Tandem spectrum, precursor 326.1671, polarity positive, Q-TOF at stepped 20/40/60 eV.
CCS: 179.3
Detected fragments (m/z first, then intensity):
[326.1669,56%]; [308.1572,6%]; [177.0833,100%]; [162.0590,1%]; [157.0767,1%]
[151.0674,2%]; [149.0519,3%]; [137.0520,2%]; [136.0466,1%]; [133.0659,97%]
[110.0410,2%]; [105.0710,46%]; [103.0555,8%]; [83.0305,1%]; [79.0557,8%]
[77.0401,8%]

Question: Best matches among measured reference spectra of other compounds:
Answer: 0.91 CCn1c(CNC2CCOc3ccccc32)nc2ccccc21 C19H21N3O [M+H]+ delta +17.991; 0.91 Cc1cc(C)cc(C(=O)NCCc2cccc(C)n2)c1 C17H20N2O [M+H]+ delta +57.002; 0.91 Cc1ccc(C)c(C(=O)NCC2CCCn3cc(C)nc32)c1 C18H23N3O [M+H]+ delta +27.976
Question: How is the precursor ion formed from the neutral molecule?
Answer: [M+H]+
Question: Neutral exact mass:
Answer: 325.1590
Question: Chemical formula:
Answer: C19H20FN3O
Question: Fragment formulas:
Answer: 308.1572 C19H19FN3+, 177.0833 C10H10FN2+, 133.0659 C9H9O+
Question: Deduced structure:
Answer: Cc1ccc(C(=O)NCCc2nc3c(F)cccc3n2C)c(C)c1
